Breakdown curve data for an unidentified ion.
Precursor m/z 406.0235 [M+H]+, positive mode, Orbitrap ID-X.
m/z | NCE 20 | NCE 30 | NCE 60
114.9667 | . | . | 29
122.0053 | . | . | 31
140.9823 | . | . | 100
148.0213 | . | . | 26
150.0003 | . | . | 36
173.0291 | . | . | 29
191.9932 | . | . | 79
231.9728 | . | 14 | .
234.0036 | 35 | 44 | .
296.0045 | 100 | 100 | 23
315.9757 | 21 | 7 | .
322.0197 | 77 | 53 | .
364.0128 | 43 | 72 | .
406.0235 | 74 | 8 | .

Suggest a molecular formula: C18H15NO4S3. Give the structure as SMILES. COc1ccc(S(=O)(=O)c2csc3c2NC(=O)CC3c2ccsc2)cc1.
